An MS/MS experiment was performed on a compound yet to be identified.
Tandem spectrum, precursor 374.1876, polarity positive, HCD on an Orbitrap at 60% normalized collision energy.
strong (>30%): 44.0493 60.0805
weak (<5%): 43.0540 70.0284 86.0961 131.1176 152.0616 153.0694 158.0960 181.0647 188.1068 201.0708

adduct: [M+H]+
neutral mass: 373.1802
precursor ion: C20H25FN3O3+
fragments: 201.0708 C13H10FO+; 131.1176 C6H15N2O+; 86.0961 C5H12N+; 60.0805 C3H10N+; 44.0493 C2H6N+
formula: C20H24FN3O3
rdbe: 10
groups: amide, urea, benzene ring, aryl fluoride
smiles: CCCNC(=O)C(C)NC(=O)NCc1cccc(Oc2ccccc2F)c1
